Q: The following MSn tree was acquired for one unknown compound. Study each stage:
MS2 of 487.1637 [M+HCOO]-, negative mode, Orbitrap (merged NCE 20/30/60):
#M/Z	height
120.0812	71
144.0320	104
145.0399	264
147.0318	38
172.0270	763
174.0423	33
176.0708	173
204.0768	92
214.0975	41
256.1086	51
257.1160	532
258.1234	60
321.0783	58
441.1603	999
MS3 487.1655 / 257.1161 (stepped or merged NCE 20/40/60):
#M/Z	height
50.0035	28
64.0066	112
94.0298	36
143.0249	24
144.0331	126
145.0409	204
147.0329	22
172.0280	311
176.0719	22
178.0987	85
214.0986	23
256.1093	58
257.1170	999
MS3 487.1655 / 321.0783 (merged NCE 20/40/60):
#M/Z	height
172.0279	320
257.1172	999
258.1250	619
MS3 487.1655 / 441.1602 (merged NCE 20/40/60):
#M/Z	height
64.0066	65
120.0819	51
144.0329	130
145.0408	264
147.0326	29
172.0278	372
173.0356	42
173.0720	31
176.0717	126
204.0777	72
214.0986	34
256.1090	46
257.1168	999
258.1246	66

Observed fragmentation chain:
C23H27N4O6S-, minus CH2O2 gives C22H25N4O4S-
1. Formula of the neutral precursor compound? C22H26N4O4S
2. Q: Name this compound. N,2-DIMETHYL-N-(4-METHYLPHENYL)-5-[4-(PIPERIDINE-1-CARBONYL)-1H-PYRAZOL-5-YL]FURAN-3-SULFONAMIDE
3. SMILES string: Cc1ccc(N(C)S(=O)(=O)c2cc(-c3[nH]ncc3C(=O)N3CCCCC3)oc2C)cc1
